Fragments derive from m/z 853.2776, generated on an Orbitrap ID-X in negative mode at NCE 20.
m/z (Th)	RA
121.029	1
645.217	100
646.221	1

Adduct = [M+HCOO]-
Formula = C38H48O19
Precursor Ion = C39H49O21-
Fragments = 645.217 C32H37O14-
Np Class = Shikimates and Phenylpropanoids / Flavonoids / Flavonols
Smiles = COc1ccc(-c2oc3c(CC=C(C)C)c(OC4OC(CO)C(O)C(O)C4O)cc(O)c3c(=O)c2OC2OC(C)C(O)C(O)C2OC2OCC(O)C(O)C2O)cc1
Name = Epimedin B
Main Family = Berberidaceae
